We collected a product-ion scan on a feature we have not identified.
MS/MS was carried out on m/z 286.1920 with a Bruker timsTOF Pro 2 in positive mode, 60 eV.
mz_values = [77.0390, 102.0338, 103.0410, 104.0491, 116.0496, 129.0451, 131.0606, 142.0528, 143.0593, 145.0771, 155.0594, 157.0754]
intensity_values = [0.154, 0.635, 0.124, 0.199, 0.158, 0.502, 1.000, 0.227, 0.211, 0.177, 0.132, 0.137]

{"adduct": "[M+H]+", "neutral_mass": "285.1841", "precursor_ion": "C17H24N3O+", "formula": "C17H23N3O", "rdbe": "8", "smiles": "CN(CC1CC1)CC1CN(c2ccc(C#N)cc2)CCO1"}
